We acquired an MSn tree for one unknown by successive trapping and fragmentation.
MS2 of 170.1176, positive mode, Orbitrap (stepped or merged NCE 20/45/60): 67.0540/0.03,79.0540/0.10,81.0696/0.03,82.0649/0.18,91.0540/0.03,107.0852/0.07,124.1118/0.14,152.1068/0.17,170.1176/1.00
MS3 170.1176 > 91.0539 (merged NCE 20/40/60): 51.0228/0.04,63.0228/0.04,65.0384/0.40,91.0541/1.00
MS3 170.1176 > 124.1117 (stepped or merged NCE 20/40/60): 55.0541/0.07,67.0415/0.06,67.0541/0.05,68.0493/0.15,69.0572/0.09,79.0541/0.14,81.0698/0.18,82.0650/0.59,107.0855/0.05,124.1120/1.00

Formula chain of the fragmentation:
C9H16NO2+ -(C2H9NO2)-> C7H7+
C9H16NO2+ -(CH2O2)-> C8H14N+
{"adduct": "[M+H]+", "formula": "C9H15NO2", "smiles": "O=C(O)C1CCC2CCNC2C1", "name": "octahydro-1H-indole-6-carboxylic acid"}
